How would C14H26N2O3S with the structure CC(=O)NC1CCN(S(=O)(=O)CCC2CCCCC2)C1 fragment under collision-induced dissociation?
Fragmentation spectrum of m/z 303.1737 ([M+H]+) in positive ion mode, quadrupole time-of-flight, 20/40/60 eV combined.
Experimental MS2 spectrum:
<pre>
68.049=2 [C4H6N+]
69.070=16 [C5H9+]
70.066=14 [C4H8N+]
83.085=5 [C6H11+]
87.092=7 [C4H11N2+]
111.117=4 [C8H15+]
129.103=11 [C6H13N2O+]
244.137=5 [C12H22NO2S+]
261.164=100 [C12H25N2O2S+]
303.175=82 [C14H27N2O3S+]
</pre>
CCS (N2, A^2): 175.2
